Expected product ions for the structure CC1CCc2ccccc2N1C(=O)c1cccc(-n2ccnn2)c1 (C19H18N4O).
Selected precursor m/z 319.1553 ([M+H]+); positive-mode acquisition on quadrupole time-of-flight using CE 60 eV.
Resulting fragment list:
89.039 100% C7H5+ / 116.050 92% C8H6N+ / 75.024 59% C6H3+ / 180.081 49% C13H10N+ / 132.045 33% C8H6NO+ / 77.039 21% C6H5+ /
152.062 17% / 182.061 14%
Ion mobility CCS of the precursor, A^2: 174.6
